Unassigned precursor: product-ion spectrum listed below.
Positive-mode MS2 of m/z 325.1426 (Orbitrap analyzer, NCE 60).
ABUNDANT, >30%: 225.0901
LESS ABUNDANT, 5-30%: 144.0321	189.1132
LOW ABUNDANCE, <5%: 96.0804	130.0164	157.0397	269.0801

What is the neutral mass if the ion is [M+H]+? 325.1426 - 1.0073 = 324.1353 Da.
27 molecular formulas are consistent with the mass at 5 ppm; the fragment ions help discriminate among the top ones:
C15H21ClN4O2 +0.1 ppm, 98%
C12H24N2O6S -0.6 ppm, 88%
C14H21N4O3P +0.6 ppm, 100%
C10H18F2N6O4 -1.3 ppm, 88%
C13H17FN6O3 +2.2 ppm, 100%
No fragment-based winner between C15H21ClN4O2 and C14H21N4O3P; C15H21ClN4O2 is assigned (+0.1 ppm, RDBE 7).
MS2 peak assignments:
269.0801 C11H14ClN4O2+, loss of butene (C4H8)
225.0901 C10H14ClN4+, loss of C5H8O2 (Boc group as isobutene + CO2)
189.1132 C10H13N4+, loss of C5H9ClO2
144.0321 C5H7ClN3+, loss of C10H15NO2
96.0804 C6H10N+, loss of C9H12ClN3O2
Putative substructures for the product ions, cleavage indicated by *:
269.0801 *OC(=O)N1C2CCC1CN(c1ccnc(Cl)n1)C2
225.0901 *N1C2CCC1CN(c1ccnc(Cl)n1)C2
189.1132 *c1nccc(N2CC3CCC(C2)N3*)n1
The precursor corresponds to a C15H21ClN4O2 species with structure CC(C)(C)OC(=O)N1C2CCC1CN(c1ccnc(Cl)n1)C2.
Remember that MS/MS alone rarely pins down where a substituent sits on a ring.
